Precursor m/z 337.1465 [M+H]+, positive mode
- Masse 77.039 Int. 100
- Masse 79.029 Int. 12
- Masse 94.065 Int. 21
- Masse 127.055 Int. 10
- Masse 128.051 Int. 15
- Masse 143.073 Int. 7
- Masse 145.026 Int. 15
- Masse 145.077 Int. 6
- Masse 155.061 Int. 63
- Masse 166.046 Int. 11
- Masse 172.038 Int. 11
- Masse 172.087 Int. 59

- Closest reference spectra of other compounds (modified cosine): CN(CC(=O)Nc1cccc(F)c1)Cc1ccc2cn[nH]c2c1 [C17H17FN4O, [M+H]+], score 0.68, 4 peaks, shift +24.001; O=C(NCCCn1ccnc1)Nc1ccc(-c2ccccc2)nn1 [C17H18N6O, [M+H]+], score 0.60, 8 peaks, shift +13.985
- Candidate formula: C19H17FN4O
- Give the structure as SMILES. O=C(NCCc1ccc(F)cc1)Nc1ccc(-c2ccccc2)nn1
- Instrument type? Bruker timsTOF Pro 2
- Energy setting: 60 eV
- Collision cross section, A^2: 178.8
